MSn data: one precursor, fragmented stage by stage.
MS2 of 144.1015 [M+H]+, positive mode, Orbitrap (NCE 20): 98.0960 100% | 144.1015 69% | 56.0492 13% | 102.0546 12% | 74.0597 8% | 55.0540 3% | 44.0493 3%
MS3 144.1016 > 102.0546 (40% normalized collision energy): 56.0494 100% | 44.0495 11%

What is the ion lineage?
C7H14NO2+ -(C3H6)-> C4H8NO2+
1. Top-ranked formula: C7H13NO2
2. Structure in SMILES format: CC1CN(C(C)C(=O)O)C1
